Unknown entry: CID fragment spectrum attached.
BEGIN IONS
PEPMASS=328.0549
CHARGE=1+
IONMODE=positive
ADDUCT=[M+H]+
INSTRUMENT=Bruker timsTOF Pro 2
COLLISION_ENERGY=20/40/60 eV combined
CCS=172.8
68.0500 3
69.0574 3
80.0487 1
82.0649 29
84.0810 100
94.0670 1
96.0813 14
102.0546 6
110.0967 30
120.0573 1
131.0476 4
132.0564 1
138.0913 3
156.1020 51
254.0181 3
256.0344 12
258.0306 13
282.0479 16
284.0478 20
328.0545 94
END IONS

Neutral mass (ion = [M+H]+): 328.0549 - 1.0073 = 327.0476 Da.
Elemental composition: C14H18BrNO3, +1.9 ppm, RDBE 6.
Explained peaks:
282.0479 C13H17BrNO+, loss of CH2O2
256.0344 C11H15BrNO+, loss of C3H4O2
156.1020 C8H14NO2+, loss of C6H5BrO
110.0967 C7H12N+, loss of C7H7BrO3
96.0813 C6H10N+, loss of C8H9BrO3
84.0810 C5H10N+, loss of C9H9BrO3; tetrahydropyridinium (piperidine type)
82.0649 C5H8N+, loss of C9H11BrO3
Conclusion: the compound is c1cc(Br)cc(OC2CCN(C(=O)C(C)O)CC2)c1, formula C14H18BrNO3.
